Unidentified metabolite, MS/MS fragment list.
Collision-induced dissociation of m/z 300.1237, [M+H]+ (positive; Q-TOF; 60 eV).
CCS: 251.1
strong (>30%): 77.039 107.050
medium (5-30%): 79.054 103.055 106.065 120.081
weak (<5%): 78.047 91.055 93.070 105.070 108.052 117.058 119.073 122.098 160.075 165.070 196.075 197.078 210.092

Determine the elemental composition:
C17H17NO4
Propose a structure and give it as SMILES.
Cc1cc(C)c(C(=O)O)cc1NC(=O)Cc1ccc(O)cc1
